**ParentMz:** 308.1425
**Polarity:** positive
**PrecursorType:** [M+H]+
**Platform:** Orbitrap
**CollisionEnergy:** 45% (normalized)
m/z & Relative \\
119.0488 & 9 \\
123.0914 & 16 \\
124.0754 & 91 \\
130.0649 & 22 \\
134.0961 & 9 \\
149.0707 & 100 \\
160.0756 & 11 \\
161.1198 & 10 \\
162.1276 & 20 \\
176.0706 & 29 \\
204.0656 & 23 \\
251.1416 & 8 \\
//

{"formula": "C15H21N3O2S", "precursor_ion": "C15H22N3O2S+", "fragments": "176.0706 C10H10NO2+, 149.0707 C8H9N2O+, 124.0754 C7H10NO+", "groups": "amide, alcohol, thiazole", "smiles": "Cc1nc(-c2c[nH]c(C(=O)NC(C)(C)C(C)(C)O)c2)cs1"}
